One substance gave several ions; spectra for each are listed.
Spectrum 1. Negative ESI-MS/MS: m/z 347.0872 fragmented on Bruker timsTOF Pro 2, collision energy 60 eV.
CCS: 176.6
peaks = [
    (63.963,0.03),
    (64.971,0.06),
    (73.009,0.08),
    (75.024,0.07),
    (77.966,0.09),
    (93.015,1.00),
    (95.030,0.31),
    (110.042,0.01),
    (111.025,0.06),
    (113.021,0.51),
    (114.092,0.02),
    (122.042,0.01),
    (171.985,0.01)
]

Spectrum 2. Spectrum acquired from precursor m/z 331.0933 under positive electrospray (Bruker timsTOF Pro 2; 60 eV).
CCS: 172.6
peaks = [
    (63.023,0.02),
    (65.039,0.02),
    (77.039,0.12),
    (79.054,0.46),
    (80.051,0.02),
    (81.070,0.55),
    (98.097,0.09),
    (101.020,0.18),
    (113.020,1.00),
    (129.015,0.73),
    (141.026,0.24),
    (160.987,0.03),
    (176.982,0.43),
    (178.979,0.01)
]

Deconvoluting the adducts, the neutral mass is 348.0945 from 347.0872 as [M-H]-, 348.0966 from 331.0933 as [M+H-H2O]+.
FORMULA: C14H18F2N2O4S
FRAGMENTS: from the [M+H-H2O]+ precursor, 176.982 C6H3F2O2S+; 113.020 C6H3F2+; 81.070 C6H9+; 79.054 C6H7+; 77.039 C6H5+
SMILES: O=C(CNS(=O)(=O)c1c(F)cccc1F)NCC1(O)CCCC1
